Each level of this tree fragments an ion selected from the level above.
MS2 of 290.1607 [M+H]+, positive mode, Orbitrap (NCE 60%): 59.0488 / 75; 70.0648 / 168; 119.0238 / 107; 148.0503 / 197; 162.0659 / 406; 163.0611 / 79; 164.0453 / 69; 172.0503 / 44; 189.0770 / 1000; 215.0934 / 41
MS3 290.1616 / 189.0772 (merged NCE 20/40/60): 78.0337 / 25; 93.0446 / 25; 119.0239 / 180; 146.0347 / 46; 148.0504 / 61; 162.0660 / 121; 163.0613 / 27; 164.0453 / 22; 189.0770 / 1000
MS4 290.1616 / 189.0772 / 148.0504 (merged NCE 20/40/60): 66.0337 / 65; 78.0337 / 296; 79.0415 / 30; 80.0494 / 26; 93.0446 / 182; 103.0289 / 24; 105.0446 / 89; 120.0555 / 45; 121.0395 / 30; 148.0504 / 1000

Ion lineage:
C14H20N5O2+, minus C5H11NO gives C9H9N4O+, minus C2H3N gives C7H6N3O+
What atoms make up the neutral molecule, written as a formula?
C14H19N5O2
SMILES:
COCCN1CCN(c2nccc3c(=O)[nH]cnc23)CC1
